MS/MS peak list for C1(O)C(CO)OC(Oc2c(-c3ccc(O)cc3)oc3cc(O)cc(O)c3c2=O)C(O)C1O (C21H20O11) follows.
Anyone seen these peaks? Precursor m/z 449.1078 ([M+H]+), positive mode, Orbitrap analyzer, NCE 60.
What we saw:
**high (30-100%)** 287.055
**mid (5-30%)** 241.050 213.054 165.018 153.018 121.028
**low (0-5%)** 269.045 259.059 258.052 231.066 183.029 111.007 85.028 69.033
